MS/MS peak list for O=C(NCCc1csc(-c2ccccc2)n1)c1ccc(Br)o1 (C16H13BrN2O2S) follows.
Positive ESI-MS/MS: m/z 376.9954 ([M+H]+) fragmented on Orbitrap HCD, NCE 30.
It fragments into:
188.053[1.00]; 376.995[0.26]; 85.011[0.10]; 231.059[0.10]; 172.923[0.02]
